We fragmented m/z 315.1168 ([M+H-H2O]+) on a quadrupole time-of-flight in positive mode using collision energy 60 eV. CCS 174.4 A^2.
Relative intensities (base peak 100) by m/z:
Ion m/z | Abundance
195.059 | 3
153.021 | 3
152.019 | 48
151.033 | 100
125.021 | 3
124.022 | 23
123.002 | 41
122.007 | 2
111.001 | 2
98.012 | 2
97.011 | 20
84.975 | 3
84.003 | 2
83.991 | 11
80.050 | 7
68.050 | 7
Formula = C17H20N2O3S
Smiles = COC1CCc2c(sc(NC(=O)C3CC4CCC3O4)c2C#N)C1
